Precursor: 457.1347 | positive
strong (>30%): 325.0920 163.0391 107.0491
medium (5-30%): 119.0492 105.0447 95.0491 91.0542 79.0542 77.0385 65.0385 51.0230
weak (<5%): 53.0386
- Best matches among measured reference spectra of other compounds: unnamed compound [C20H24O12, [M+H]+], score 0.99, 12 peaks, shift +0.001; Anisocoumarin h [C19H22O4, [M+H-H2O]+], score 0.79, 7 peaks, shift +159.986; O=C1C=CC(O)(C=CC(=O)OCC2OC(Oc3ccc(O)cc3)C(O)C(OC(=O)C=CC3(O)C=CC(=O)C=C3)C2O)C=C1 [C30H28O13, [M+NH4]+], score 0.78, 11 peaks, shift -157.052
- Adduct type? [M+H]+
- Formulas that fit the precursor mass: C20H24O12 (+1.4 ppm), C15H31Cl2FN2O6S (+2.3 ppm), C14H31ClFN2O7PS (+2.6 ppm), C14H26Cl2F4N6S (+4.7 ppm); 165 CHNOPSFCl formulas within 5 ppm
- Which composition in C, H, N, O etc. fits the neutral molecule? C20H24O12
- What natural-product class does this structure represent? Shikimates and Phenylpropanoids / Coumarins / Simple coumarins
- Identify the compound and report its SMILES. O=c1ccc2ccc(OC3OC(COC4OCC(O)(CO)C4O)C(O)C(O)C3O)cc2o1
- Which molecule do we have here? apiosylskimmin
- Which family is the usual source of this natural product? Apiaceae
- Instrument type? Orbitrap ID-X, MSn scans merged into one pseudo-MS2
- Energy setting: merged NCE 15/20/40/60
